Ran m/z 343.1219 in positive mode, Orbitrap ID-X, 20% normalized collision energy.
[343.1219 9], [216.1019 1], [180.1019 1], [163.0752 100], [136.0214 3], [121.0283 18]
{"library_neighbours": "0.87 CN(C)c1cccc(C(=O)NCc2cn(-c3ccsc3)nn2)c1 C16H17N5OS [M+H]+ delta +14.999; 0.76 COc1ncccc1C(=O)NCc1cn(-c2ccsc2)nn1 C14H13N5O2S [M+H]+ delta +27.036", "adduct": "[M+H]+", "neutral_mass": "342.1150", "formula": "C17H18N4O2S", "precursor_ion": "C17H19N4O2S+", "smiles": "CC(C)Oc1ccc(C(=O)NCc2cn(-c3ccsc3)nn2)cc1"}
